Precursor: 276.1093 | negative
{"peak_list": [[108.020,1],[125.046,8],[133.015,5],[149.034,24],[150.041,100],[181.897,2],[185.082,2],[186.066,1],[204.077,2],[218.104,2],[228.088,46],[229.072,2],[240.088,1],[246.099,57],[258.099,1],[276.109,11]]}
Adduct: [M-H]-
What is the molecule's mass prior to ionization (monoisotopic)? 277.1175
Provide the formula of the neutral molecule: C12H15N5O3
Major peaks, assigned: 246.099 C11H12N5O2-; 228.088 C11H10N5O-; 150.041 C5H4N5O-
Which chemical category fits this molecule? Nucleoside and nucleotide analogues
Structure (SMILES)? C=C1C(CO)C(O)CC1n1cnc2c(=O)nc(N)[nH]c21
Identified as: Entecavir
MS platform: Orbitrap ID-X
Which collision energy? NCE 30
